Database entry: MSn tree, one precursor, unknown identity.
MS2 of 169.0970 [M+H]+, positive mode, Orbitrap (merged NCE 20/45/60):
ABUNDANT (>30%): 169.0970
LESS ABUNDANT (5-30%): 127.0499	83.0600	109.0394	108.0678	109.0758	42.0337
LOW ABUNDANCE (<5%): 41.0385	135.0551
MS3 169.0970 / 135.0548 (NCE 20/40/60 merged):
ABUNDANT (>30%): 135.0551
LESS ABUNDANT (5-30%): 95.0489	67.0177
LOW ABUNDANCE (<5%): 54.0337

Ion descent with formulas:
C8H13N2O2+, minus CH6O gives C7H7N2O+
1. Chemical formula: C8H12N2O2
2. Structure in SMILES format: OC(=O)c1c(C(C)C)n[nH]c1C
